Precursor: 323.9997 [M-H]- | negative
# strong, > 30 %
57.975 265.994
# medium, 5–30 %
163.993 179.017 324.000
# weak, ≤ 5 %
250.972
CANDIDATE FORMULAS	C6H12Cl2F2N5O2P (-1.2 ppm), C15H8N3O2PS (-1.6 ppm), C13H11NO5S2 (-2.7 ppm), C9H8FNO11 (-3.6 ppm), C7H7F4NO9 (+3.9 ppm); 44 CHNOPSFCl formulas within 5 ppm
FORMULA	C13H11NO5S2
FRAGMENTS	265.994 C11H8NO3S2-; 179.017 C9H7O2S-; 57.975 CNS-
SMILES	COc1cc(C=C2SC(=S)NC2=O)ccc1OCC(=O)O
NAME	IMR-1A
INSTRUMENT	Orbitrap ID-X
COLLISION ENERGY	stepped or merged NCE 15/20/60
